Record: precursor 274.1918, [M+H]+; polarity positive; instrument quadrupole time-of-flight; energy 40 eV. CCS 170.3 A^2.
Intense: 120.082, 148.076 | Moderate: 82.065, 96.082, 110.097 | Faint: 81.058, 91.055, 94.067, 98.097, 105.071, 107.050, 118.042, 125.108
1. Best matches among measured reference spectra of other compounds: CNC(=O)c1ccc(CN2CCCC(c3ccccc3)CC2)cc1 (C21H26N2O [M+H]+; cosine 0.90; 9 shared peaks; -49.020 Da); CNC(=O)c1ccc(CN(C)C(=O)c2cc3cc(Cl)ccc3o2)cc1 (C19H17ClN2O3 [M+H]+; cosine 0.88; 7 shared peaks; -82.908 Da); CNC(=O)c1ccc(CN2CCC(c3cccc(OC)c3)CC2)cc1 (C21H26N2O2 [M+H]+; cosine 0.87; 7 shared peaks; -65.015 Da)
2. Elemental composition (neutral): C16H23N3O
3. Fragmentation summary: 148.076 C9H10NO+, 125.108 C7H13N2+, 120.082 C8H10N+, 110.097 C7H12N+, 98.097 C6H12N+, 96.082 C6H10N+, 82.065 C5H8N+, 81.058 C5H7N+
4. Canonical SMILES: CNC(=O)c1ccc(CN2CC3CCN(C)C3C2)cc1
5. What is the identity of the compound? rac-4-{[(3aR,6aR)-1-methyl-octahydropyrrolo[3,4-b]pyrrol-5-yl]methyl}-N-methylbenzamide
